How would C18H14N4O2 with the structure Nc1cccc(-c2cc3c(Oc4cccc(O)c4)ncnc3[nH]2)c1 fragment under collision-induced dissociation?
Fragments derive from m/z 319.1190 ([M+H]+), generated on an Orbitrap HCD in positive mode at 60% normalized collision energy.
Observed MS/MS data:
[120.044, 0.184]
[130.065, 0.268]
[145.076, 1.000]
[155.060, 0.571]
[157.076, 0.198]
[172.087, 0.189]
[184.087, 0.300]
[185.071, 0.137]
[200.082, 0.377]
[209.082, 0.173]
[226.085, 0.257]
